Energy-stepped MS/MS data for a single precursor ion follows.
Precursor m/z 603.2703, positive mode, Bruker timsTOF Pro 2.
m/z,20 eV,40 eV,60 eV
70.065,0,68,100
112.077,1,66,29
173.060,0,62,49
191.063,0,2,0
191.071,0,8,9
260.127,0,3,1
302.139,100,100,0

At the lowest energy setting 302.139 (C17H20NO4+) is the base peak; at the highest, 70.065 (C4H8N+) is.
{"adduct": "[2M+H]+", "fragments": "302.139 C17H20NO4+; 173.060 C11H9O2+; 112.077 C6H10NO+; 70.065 C4H8N+", "formula": "C17H19NO4", "smiles": "CC(=O)N1CCC(OC(=O)c2cc3cc(C)c(C)cc3o2)C1"}
